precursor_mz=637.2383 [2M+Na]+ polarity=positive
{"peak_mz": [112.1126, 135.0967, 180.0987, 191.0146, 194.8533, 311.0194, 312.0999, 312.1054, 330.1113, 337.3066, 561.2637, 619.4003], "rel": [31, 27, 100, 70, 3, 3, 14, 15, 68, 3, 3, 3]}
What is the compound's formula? C16H21NO3S. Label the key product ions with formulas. 180.0987 C8H15NNaO2+; 112.1126 C7H14N+. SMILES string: O=C(O)CN(C(=O)C1CC1c1ccsc1)C1CCCCC1. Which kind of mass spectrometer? Bruker timsTOF Pro 2. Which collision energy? 60 eV. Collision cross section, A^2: 251.4.
